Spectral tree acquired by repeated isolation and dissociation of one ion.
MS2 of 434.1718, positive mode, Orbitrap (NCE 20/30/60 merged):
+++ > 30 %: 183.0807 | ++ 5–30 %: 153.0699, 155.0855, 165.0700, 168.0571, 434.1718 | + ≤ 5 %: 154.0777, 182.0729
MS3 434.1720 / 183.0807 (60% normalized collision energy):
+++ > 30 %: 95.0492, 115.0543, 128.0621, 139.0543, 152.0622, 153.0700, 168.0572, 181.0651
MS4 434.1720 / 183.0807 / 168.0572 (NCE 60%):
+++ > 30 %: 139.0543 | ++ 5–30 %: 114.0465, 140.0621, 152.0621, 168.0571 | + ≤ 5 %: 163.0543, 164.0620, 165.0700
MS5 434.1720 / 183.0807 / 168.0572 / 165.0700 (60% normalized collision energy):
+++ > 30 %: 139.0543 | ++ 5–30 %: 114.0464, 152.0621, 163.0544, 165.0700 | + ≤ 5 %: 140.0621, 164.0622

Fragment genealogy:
C24H24N3O5+, minus C11H13N3O4 gives C13H11O+, minus CH3 gives C12H8O+
Precursor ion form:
[M+H]+
Candidate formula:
C24H23N3O5
Which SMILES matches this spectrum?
O=C(Oc1ccc([N+](=O)[O-])cc1)N1CCN(Cc2cccc(Oc3ccccc3)c2)CC1
